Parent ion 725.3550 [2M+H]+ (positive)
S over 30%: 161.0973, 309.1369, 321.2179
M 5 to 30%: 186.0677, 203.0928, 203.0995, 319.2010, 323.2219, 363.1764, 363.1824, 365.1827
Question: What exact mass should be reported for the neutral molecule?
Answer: 362.1743
Question: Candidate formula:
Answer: C21H22N4O2
Question: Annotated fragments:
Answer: 363.1824 C21H23N4O2+; 203.0928 C10H11N4O+; 186.0677 C10H8N3O+; 161.0973 C11H13O+
Question: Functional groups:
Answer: amide; benzene ring
Question: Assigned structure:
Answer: c1(C(=O)NCc2ccccc2OCC2CC2)ccc(-c2ncn(C)n2)cc1
Question: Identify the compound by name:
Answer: N-{[2-(cyclopropylmethoxy)phenyl]methyl}-4-(1-methyl-1H-1,2,4-triazol-3-yl)benzamide
Question: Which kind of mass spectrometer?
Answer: Bruker timsTOF Pro 2
Question: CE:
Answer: 20/40/60 eV combined
Question: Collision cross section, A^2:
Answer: 257.5
